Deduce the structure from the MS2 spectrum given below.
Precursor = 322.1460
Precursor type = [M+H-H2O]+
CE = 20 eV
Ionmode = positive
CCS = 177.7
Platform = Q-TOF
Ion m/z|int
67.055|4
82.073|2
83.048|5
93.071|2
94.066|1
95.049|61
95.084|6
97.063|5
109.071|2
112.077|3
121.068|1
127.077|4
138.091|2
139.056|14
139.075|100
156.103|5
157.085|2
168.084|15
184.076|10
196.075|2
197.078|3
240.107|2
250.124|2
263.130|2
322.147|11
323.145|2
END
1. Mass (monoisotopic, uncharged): 339.1482
2. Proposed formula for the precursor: C17H21FNO4+
3. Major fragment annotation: 168.084 C9H11FNO+, 139.075 C8H11O2+, 139.056 C8H8FO+, 95.049 C6H7O+, 83.048 C5H7O+
4. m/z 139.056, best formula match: C8H8FO+
5. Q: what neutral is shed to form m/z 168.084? C8H10O3
6. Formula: C17H22FNO5
7. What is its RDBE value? 7
8. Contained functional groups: carboxylic acid; amide; methoxy; benzene ring; aryl fluoride
9. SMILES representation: COc1ccc(CC(=O)NCC(C(=O)O)C2CCOCC2)cc1F
10. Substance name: 3-[2-(3-fluoro-4-methoxyphenyl)acetamido]-2-(oxan-4-yl)propanoic acid
